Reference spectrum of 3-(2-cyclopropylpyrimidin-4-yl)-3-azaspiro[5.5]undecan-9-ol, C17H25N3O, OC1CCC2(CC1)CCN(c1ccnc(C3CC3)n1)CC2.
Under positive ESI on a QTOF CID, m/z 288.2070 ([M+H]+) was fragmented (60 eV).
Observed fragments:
288.2077 (0.36) (C17H26N3O+)
270.1965 (0.21) (C17H24N3+)
216.1498 (0.58) (C13H18N3+)
148.0874 (1.00) (C8H10N3+)
136.0878 (0.14) (C7H10N3+)
134.0749 (0.21) (C9H10O+)
121.0775 (0.14) (C7H9N2+)
119.0608 (0.56) (C7H7N2+)
105.0704 (0.15) (C8H9+)
94.0666 (0.15) (C6H8N+)
93.0702 (0.18) (C7H9+)
91.0547 (0.42) (C7H7+)
81.0703 (0.14) (C6H9+)
81.0451 (0.16) (C4H5N2+)
79.0547 (0.43) (C6H7+)
77.0392 (0.32) (C6H5+)
CCS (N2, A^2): 175.7
